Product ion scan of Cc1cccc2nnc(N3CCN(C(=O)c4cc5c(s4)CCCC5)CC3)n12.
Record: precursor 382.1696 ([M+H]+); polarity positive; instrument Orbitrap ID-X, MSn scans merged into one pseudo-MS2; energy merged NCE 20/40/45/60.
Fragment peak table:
dominant (over 30%): 165.0368 382.1696
intermediate (5 to 30%): 97.0105 91.0541 95.0490 244.1194 65.0385 137.0418 93.0698 103.0541 137.0055 109.0105 77.0385
minor (up to 5%): 104.0619 58.9950 79.0541
